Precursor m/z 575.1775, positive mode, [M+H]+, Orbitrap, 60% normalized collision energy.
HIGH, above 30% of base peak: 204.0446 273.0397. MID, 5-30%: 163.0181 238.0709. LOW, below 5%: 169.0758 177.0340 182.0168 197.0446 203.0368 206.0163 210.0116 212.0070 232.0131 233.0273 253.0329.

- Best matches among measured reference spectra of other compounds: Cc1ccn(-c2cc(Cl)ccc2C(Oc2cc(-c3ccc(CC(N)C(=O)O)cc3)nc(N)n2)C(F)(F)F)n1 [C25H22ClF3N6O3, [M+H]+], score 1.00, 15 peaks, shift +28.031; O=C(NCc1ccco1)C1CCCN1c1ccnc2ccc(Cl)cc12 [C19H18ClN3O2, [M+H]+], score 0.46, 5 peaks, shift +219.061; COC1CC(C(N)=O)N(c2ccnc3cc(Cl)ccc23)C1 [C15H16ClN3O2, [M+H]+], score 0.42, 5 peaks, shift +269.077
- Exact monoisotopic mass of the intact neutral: 574.1707
- Which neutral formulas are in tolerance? C27H26ClF3N6O3 (-0.8 ppm), C16H25F3N10O10 (-0.9 ppm), C22H32ClFN8O3S2 (-1.6 ppm), C36H20F2N6 (-2.7 ppm), C21H37Cl2N4O8P (-4.1 ppm); 371 CHNOPSFCl formulas within 5 ppm
- Which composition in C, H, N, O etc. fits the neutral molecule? C27H26ClF3N6O3
- Exercise: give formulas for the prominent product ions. 273.0397 C12H9ClF3N2+; 203.0368 C11H8ClN2+
- Total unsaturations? 16
- Predicted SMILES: CCOC(=O)C(N)Cc1ccc(-c2cc(OC(c3ccc(Cl)cc3-n3ccc(C)n3)C(F)(F)F)nc(N)n2)cc1
- Compound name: Telotristat ethyl
